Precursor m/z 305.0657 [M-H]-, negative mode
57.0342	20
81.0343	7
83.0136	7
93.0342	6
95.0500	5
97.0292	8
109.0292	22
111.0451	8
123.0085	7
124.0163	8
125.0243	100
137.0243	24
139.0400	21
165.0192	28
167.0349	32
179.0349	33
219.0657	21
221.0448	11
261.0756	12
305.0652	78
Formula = C15H14O7
Fragments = 179.0349 C9H7O4-, 167.0349 C8H7O4-, 125.0243 C6H5O3-
Class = Flavans
Smiles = Oc1cc(O)c2c(c1)OC(c1cc(O)c(O)c(O)c1)C(O)C2
Name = (+)-epigallocatechin
Reported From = Camellia sinensis, Vitis vinifera, Acacia mearnsii, Vicia faba, among others
Instrument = Orbitrap ID-X
Collision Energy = stepped or merged NCE 20/30/60
